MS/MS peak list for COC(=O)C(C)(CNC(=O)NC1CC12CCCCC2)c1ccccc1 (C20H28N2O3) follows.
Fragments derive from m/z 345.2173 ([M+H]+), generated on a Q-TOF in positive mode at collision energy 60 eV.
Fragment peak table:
# +++ (30-100%)
91.055, 105.071, 109.102, 115.055, 117.071, 121.065, 126.128, 142.066
